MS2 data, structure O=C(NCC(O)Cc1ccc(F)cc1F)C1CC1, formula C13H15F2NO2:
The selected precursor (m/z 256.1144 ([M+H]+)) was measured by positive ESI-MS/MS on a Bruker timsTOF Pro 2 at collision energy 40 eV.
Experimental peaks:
{"mz": [127.0361, 153.0516, 133.0455, 151.0359, 170.0783], "intensity": [100, 19, 12, 4, 3], "ion": ["C7H5F2+", "C9H7F2+", "", "C9H5F2+", "C9H10F2N+"]}
